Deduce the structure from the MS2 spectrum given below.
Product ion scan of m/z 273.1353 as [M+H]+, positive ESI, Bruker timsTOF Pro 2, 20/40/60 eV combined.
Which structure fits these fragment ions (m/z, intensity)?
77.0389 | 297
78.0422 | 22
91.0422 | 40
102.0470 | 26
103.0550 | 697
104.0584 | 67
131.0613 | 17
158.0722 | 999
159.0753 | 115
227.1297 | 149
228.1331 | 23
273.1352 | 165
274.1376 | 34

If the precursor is [M+H]+, then M = 273.1353 - 1.0073 = 272.1280 Da.
20 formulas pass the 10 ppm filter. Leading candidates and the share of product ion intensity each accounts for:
C11H17FN4O3 -1.6 ppm, 53%
C14H16N4O2 +2.6 ppm, 93%
C12H21N2O3P -3.5 ppm, 92%
C13H21ClN2O2 -4.2 ppm, 63%
Tied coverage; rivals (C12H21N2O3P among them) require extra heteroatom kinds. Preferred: C14H16N4O2, +2.6 ppm, RDBE 9.
So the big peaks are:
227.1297 C13H15N4+, loss of formic acid (or H2O + CO) (CH2O2)
158.0722 C9H8N3+, loss of C5H9NO2
91.0422 C6H5N+, loss of C8H12N3O2
77.0389 C6H5+, loss of C8H12N4O2; phenyl
Likely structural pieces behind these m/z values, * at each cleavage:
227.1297 *C1CCCN1Cc1cnn(-c2ccccc2)n1
158.0722 *Cc1cnn(-c2ccccc2)n1
77.0389 *c1ccccc1
The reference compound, O=C(O)C1CCCN1Cc1cnn(-c2ccccc2)n1, has the formula C14H16N4O2.
